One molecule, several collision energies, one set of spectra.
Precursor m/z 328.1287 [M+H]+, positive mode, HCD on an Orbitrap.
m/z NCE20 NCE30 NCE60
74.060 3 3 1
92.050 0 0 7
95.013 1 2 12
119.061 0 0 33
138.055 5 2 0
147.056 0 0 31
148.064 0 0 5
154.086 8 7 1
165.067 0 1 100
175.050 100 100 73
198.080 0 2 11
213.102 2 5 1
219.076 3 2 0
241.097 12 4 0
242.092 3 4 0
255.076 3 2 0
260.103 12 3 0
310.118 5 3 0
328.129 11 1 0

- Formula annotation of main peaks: 260.103 C13H14N3O3+; 175.050 C9H7N2O2+; 147.056 C8H7N2O+; 119.061 C7H7N2+; 95.013 C5H3O2+
- Which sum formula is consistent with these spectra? C17H17N3O4
- Report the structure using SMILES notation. Cn1c(=O)[nH]c2ccc(C(=O)N3CCOC(c4ccco4)C3)cc21
- What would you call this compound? 6-[2-(furan-2-yl)morpholine-4-carbonyl]-1-methyl-2,3-dihydro-1H-1,3-benzodiazol-2-one
